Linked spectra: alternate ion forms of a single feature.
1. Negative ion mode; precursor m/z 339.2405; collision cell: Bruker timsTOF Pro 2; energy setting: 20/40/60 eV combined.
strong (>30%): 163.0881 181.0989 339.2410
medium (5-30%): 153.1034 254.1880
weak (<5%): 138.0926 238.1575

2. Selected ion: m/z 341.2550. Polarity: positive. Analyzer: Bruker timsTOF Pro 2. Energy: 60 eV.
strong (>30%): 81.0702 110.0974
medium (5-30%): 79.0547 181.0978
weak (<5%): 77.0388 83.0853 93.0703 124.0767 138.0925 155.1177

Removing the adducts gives 340.2478 from 339.2405 as [M-H]-, 340.2477 from 341.2550 as [M+H]+.
1. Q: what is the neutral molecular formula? C17H32N4O3
2. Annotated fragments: from the [M+H]+ precursor, 181.0978 C9H13N2O2+, 155.1177 C8H15N2O+, 110.0974 C7H12N+, 81.0702 C6H9+, 79.0547 C6H7+
3. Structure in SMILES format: CCCNC(=O)NC(=O)CNC1(C(=O)N(CC)CC)CCCCC1
